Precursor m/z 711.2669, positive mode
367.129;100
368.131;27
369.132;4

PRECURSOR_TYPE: [2M+Na]+. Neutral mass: 344.1386. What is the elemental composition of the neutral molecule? C19H16N6O. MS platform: Bruker timsTOF Pro 2. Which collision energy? 40 eV. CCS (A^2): 245.3.
